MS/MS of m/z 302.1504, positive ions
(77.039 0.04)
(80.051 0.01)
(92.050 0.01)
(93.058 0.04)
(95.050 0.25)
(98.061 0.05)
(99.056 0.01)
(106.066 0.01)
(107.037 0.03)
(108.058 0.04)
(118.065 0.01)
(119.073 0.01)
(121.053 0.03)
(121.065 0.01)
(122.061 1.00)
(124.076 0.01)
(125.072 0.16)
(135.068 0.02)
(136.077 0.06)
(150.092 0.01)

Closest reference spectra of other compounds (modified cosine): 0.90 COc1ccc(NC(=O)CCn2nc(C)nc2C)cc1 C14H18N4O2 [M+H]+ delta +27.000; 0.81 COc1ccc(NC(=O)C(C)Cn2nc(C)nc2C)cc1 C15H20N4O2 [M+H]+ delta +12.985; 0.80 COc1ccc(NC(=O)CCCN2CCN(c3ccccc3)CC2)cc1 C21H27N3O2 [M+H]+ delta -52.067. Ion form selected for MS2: [M+H]+. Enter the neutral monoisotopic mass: 301.1426. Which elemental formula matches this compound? C16H19N3O3. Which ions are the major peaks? 136.077 C8H10NO+, 125.072 C6H9N2O+, 122.061 C7H8NO+, 95.050 C6H7O+, 77.039 C6H5+. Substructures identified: amide, methoxy, benzene ring, pyrimidine. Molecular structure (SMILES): COc1ccc(NC(=O)CCn2cnc(C)c(C)c2=O)cc1. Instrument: Bruker timsTOF Pro 2. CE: 60 eV. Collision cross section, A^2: 176.2.
